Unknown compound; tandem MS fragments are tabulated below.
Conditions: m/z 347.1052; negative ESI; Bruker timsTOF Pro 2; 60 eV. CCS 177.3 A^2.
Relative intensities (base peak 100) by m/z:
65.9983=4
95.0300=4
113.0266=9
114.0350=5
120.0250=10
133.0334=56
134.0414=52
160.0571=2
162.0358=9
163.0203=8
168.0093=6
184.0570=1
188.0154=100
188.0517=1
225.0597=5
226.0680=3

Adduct [M-H]- -> M = 347.1052 + 1.0073 = 348.1125 Da
Of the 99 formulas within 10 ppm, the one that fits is C17H17FN2O5 (+0.9 ppm, RDBE 10).
Which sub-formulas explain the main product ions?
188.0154 C10H3FNO2-, loss of C7H13NO3
168.0093 C10H2NO2-, loss of C7H14FNO3
162.0358 C9H5FNO-, loss of C8H11NO4
134.0414 C8H5FN-, loss of C9H11NO5
133.0334 C8H4FN-, loss of C9H12NO5
114.0350 C8H4N-, loss of C9H12FNO5
95.0300 C6H4F-, loss of C11H12N2O5
Structure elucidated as COCC1(C(=O)O)CCCN1C(=O)c1ncoc1-c1ccc(F)cc1; its formula is C17H17FN2O5.
Isomeric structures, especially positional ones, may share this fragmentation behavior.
